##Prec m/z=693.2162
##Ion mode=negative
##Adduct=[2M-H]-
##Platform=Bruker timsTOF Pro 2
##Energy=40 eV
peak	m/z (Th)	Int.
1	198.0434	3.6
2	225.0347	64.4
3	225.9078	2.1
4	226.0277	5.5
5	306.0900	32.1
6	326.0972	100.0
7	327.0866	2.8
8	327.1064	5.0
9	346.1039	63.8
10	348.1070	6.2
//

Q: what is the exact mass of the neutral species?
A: 347.1115
Q: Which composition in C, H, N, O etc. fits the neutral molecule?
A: C14H19F2N3O3S
